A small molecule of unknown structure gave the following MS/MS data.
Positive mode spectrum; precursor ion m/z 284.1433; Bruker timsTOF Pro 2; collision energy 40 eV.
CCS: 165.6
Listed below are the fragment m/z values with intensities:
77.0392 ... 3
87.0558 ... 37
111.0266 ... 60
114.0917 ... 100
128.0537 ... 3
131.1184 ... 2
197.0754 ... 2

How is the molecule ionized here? [M+H]+. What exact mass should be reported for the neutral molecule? 283.1354. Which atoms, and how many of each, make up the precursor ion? C13H22N3O2S+. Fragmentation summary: 128.0537 C6H10NS+; 114.0917 C6H12NO+; 111.0266 C6H7S+; 87.0558 C3H7N2O+. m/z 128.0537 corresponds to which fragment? C6H10NS+. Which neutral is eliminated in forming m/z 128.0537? C7H12N2O2. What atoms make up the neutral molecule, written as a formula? C13H21N3O2S. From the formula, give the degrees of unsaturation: 5. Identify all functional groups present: amide, urea, thiophene. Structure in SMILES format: CC(C)C(=O)NCCNC(=O)NCCc1cccs1. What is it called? 2-methyl-N-[2-({[2-(thiophen-2-yl)ethyl]carbamoyl}amino)ethyl]propanamide.
